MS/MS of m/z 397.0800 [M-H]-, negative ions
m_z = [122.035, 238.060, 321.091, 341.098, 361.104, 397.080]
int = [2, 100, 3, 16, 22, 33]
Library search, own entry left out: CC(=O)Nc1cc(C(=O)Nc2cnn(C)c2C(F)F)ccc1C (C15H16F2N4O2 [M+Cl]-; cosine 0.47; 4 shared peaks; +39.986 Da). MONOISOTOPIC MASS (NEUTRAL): 398.0870. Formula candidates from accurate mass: C16H14ClF3N6O (+0.8 ppm), C13H24Cl2N6S2 (-2.0 ppm), C13H23ClN4O4S2 (+5.9 ppm), C19H10F4N6 (-7.6 ppm), C23H20Cl2O2 (+8.1 ppm); 221 CHNOPSFCl formulas within 10 ppm. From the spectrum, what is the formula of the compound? C16H14ClF3N6O. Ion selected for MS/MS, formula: C16H13ClF3N6O-. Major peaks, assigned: 361.104 C16H12F3N6O-; 341.098 C16H11F2N6O-; 238.060 C11H7F3N3-. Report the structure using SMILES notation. Cc1cc(NC(=O)CCc2nnc[nH]2)n(-c2cc(C(F)(F)F)ccc2Cl)n1. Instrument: Bruker timsTOF Pro 2. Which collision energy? 20 eV. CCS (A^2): 186.6.
